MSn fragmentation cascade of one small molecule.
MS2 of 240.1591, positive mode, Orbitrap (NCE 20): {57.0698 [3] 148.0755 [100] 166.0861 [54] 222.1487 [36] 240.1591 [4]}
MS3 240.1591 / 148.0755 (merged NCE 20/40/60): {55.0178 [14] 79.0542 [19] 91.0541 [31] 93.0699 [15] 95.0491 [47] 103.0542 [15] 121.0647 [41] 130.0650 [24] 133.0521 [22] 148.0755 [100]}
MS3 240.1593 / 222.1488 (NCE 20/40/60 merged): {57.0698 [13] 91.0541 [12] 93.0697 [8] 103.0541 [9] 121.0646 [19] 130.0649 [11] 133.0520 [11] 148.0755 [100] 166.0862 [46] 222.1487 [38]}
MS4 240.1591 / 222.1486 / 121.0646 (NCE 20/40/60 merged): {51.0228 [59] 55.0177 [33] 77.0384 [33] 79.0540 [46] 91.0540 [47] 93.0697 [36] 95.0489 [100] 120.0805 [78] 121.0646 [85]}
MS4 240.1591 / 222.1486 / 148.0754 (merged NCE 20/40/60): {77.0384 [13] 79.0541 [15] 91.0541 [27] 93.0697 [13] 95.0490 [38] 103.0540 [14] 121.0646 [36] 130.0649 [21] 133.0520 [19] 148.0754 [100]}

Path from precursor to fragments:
C13H22NO3+, minus C4H12O2 gives C9H10NO+
C13H22NO3+, minus H2O gives C13H20NO2+, minus C5H11NO gives C8H9O+
C13H22NO3+, minus H2O gives C13H20NO2+, minus C4H10O gives C9H10NO+
ADDUCT: [M+H]+
FORMULA: C13H21NO3
SMILES: CC(C)(C)NCC(O)c1ccc(O)c(CO)c1
NAME: Salbutamol
